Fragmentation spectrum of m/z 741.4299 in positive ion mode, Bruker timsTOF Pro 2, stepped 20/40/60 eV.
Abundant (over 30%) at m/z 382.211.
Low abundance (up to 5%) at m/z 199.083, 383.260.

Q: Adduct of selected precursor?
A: [2M+Na]+
Q: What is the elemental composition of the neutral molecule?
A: C20H29N3O3
Q: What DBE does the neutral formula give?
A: 8
